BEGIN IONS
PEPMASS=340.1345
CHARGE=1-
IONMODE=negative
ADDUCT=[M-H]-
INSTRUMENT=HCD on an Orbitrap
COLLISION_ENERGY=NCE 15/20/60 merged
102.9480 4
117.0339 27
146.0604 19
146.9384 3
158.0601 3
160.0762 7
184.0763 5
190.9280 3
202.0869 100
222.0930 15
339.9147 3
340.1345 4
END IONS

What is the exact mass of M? 341.1427. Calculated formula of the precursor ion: C20H19FNO3-. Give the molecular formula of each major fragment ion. 222.0930 C12H13FNO2-, 202.0869 C12H12NO2-, 160.0762 C10H10NO-, 146.0604 C9H8NO-, 117.0339 C8H5O-. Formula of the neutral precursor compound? C20H20FNO3. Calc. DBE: 11. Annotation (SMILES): CC(O)(CNC(=O)CCc1ccccc1F)c1cc2ccccc2o1.
